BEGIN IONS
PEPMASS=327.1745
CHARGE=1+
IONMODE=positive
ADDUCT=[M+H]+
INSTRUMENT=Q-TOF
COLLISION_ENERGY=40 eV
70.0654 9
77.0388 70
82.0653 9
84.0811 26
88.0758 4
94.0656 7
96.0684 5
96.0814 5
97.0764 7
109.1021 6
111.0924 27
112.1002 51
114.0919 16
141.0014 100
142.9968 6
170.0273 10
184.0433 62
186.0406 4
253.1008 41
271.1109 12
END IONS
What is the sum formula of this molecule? C16H26N2O3S. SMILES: CC1(C)CC(NCCNS(=O)(=O)c2ccccc2)C(C)(C)O1. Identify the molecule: N-{2-[(2,2,5,5-tetramethyloxolan-3-yl)amino]ethyl}benzenesulfonamide.
